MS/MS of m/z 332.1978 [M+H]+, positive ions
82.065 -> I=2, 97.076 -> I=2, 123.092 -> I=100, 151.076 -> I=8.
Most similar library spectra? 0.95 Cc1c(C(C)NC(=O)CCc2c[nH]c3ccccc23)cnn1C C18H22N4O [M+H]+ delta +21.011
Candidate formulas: C15H26FN3O4 (-0.6 ppm), C18H25N3O3 (+2.8 ppm), C23H25NO (-9.3 ppm); 23 CHNOPSFCl formulas within 10 ppm
Top-ranked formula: C18H25N3O3
Any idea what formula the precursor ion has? C18H26N3O3+
MS2 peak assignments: 151.076 C9H11O2+, 123.092 C7H11N2+
In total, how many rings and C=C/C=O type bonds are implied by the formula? 8
Elucidated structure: Cc1c(C(C)NC(=O)CCc2ccc(OC)c(OC)c2)cnn1C
Instrument: Bruker timsTOF Pro 2
CE: 40 eV
Collision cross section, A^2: 170.1
